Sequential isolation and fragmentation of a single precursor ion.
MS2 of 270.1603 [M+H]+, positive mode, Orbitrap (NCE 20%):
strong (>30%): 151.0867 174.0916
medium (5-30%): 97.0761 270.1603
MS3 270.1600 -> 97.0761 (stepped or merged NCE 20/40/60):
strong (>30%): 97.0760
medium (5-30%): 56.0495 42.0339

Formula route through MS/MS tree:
C16H20N3O+ -(C11H11NO)-> C5H9N2+
Anyone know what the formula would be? C16H19N3O. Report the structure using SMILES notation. C1CN(C(=O)CCn2nc(C)cc2C)c2ccccc21.
